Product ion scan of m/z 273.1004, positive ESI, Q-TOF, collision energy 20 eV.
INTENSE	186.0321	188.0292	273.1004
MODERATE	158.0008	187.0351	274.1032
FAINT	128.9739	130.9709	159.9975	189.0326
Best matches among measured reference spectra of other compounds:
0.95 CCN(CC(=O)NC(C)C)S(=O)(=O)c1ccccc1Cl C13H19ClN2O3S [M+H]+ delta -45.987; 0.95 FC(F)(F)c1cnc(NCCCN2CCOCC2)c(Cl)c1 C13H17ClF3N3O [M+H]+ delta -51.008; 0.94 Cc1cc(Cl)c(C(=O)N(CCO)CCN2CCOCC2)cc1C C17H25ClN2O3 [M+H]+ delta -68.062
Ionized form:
[M+H]+
Which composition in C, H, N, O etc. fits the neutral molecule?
C12H17ClN2O3
Note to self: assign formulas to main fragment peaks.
186.0321 C8H9ClNO2+, 158.0008 C6H5ClNO2+, 128.9739 C5H2ClO2+
SMILES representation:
O=C(NCCCN1CCOCC1)c1ccc(Cl)o1
